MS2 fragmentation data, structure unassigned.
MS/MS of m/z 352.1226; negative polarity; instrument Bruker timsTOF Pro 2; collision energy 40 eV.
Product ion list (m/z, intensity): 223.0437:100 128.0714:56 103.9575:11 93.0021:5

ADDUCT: [M-H]-
FORMULA: C17H23NO5S
SMILES: O=C(O)C1CCCN(C(=O)CS(=O)(=O)CCCc2ccccc2)C1
